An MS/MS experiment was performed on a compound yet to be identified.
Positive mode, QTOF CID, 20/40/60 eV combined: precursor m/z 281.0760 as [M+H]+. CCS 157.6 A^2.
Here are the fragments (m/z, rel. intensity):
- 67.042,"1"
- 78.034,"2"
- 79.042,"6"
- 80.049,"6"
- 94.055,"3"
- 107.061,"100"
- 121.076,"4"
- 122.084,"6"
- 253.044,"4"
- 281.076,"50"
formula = C13H13FN2O2S
groups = aniline nitrogen; sulfonamide; benzene ring; pyridine; aryl fluoride
smiles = CCN(c1ccncc1)S(=O)(=O)c1ccccc1F
